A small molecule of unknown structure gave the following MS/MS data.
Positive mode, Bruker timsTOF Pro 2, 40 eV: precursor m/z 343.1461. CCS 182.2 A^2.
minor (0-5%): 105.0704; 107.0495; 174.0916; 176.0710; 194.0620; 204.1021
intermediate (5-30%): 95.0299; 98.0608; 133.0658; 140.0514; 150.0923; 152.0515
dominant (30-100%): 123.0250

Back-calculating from [M+H]+, 343.1461 - 1.0073 yields a neutral mass of 342.1388 Da.
Only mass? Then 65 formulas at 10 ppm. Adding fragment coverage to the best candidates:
C16H20F2N2O4 -0.8 ppm, 100%
C19H19FN2O3 +2.5 ppm, 100%
C9H17F3N8O3 +3.7 ppm, 100%
The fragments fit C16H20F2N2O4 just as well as C19H19FN2O3, but the true formula is C19H19FN2O3 (+2.5 ppm, RDBE 11).
Subformula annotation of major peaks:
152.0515 C8H7FNO+, loss of C11H13NO2
140.0514 C7H7FNO+, loss of C12H13NO2
123.0250 C7H4FO+, loss of C12H16N2O2
98.0608 C5H8NO+, loss of C14H12FNO2
95.0299 C6H4F+, loss of C13H16N2O3
Substructure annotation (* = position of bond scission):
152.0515 *CNC(=O)c1cccc(F)c1
140.0514 *NC(=O)c1cccc(F)c1
123.0250 *C(=O)c1cccc(F)c1
95.0299 *c1cccc(F)c1
Our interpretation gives 3-fluoro-N-[3-oxo-3-(2,3,4,5-tetrahydro-1,4-benzoxazepin-4-yl)propyl]benzamide (C19H19FN2O3): O=C(NCCC(=O)N1CCOc2ccccc2C1)c1cccc(F)c1
